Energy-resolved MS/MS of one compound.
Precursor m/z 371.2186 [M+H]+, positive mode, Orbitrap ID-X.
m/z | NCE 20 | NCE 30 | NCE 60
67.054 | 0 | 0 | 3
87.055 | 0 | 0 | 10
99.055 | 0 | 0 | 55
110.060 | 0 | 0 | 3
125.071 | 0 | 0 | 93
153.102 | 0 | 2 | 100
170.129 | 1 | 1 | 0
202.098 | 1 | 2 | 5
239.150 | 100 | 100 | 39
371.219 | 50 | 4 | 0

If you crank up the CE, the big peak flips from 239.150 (C11H19N4O2+) to 153.102 (C8H13N2O+).
- What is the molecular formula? C19H26N6O2
- Proposed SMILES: Cc1nc2ccccc2n1CCNC(=O)N1CCC(N2CCNC2=O)CC1
- Library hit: N-[2-(2-methyl-1H-1,3-benzodiazol-1-yl)ethyl]-4-(2-oxoimidazolidin-1-yl)piperidine-1-carboxamide
